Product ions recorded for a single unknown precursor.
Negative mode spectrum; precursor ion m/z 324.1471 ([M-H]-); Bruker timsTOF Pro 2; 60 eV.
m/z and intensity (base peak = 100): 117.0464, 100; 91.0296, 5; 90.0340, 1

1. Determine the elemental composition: C17H19N5O2
2. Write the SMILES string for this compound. Cn1cc(C2OCCCC2NC(=O)c2cccc3nccn23)cn1
